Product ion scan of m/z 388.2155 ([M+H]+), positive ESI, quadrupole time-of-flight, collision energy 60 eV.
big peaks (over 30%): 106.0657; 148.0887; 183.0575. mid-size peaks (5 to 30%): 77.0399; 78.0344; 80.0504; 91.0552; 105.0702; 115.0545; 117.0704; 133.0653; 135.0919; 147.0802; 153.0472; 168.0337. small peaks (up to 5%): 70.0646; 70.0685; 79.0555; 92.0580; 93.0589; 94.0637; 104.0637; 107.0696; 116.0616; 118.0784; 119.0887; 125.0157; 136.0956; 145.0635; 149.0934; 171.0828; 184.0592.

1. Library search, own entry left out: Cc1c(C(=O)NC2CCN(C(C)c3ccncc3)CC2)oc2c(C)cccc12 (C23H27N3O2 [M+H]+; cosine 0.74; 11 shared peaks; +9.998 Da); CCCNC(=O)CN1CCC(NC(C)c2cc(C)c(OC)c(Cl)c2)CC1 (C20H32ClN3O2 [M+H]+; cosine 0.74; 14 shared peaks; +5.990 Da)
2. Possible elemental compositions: C22H30ClN3O (+1.2 ppm), C18H36Cl2FNO2 (-6.4 ppm), C19H34ClN3OS (-7.5 ppm); 57 CHNOPSFCl formulas within 10 ppm
3. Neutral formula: C22H30ClN3O
4. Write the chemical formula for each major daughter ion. 183.0575 C10H12ClO+, 135.0919 C8H11N2+, 133.0653 C9H9O+, 117.0704 C9H9+, 115.0545 C9H7+, 106.0657 C7H8N+, 105.0702 C8H9+, 77.0399 C6H5+
5. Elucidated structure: COc1c(C)cc(C(C)NC2CCN(CCc3ccncc3)CC2)cc1Cl
